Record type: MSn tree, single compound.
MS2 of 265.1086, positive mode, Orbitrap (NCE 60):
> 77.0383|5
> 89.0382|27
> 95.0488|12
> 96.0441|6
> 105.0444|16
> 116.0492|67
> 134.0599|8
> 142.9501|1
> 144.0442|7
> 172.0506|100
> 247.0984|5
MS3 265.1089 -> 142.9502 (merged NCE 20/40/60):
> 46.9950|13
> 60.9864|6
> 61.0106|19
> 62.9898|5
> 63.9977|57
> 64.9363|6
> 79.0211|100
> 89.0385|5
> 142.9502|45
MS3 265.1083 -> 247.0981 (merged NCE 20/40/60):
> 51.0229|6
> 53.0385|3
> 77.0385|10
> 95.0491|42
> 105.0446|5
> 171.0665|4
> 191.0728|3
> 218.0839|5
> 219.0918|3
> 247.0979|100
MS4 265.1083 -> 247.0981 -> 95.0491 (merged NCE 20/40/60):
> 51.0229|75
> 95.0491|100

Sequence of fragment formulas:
C15H13N4O+ -(H2O)-> C15H11N4+
Adduct	[M+H]+
Formula	C15H12N4O
Smiles	O=C(Nc1ccccc1)c1cn[nH]c1-c1ccccn1
